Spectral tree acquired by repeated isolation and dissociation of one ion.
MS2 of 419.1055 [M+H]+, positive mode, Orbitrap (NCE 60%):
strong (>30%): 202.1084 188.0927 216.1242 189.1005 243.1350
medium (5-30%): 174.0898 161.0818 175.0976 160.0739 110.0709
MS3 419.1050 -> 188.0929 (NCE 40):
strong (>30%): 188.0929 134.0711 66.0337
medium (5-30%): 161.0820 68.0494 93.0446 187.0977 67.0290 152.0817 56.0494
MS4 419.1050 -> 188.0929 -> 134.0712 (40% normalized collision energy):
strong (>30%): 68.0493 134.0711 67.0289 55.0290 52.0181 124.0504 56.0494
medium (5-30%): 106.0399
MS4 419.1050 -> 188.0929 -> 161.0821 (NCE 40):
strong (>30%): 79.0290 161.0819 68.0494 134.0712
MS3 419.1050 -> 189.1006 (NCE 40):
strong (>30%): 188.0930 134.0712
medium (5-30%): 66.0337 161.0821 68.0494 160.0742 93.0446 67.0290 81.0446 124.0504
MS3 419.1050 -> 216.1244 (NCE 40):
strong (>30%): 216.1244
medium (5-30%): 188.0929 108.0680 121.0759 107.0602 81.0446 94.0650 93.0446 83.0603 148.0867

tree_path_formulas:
C18H20ClN6O2S+ -(C9H10ClNO2S)-> C9H10N5+ -(C2H2N2)-> C7H8N3+
C18H20ClN6O2S+ -(C9H10ClNO2S)-> C9H10N5+ -(CHN)-> C8H9N4+
C18H20ClN6O2S+ -(C9H9ClNO2S)-> C9H11N5+
C18H20ClN6O2S+ -(C7H6ClNO2S)-> C11H14N5+
Q: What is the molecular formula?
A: C18H19ClN6O2S
Q: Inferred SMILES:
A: O=S(=O)(c1cccc(Cl)c1)N1CCN(c2cnn3c(C4CC4)nnc3c2)CC1
Q: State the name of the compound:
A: 1-(3-CHLOROBENZENESULFONYL)-4-{3-CYCLOPROPYL-[1,2,4]TRIAZOLO[4,3-B]PYRIDAZIN-7-YL}PIPERAZINE
